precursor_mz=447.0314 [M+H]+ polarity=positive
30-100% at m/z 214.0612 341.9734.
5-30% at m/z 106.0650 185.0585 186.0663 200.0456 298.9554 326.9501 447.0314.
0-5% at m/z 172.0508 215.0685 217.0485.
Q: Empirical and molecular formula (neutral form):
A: C18H15IN4O2
Q: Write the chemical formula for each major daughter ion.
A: 341.9734 C11H9IN3O2+; 214.0612 C11H8N3O2+; 186.0663 C10H8N3O+
Q: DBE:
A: 13
Q: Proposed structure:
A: c1nc2cc(I)c(OC)cc2c2c1[nH]c(=O)n2C(C)c1ccccn1
Q: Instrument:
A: Orbitrap ID-X
Q: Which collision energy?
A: merged NCE 20/30/60
